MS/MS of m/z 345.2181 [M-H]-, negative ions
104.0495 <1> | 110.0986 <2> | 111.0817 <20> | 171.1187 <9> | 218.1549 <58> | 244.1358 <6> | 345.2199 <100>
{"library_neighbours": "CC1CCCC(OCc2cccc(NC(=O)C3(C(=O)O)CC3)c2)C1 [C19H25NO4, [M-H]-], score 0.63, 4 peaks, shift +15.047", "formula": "C20H30N2O3", "fragments": "244.1358 C15H18NO2-, 218.1549 C14H20NO-, 171.1187 C13H15-, 111.0817 C7H11O-", "smiles": "O=C(NC1CCOCC1)NC(c1ccccc1)C1(CO)CCCCC1", "instrument": "Bruker timsTOF Pro 2", "collision_energy": "stepped 20/40/60 eV", "ccs": "190.5"}
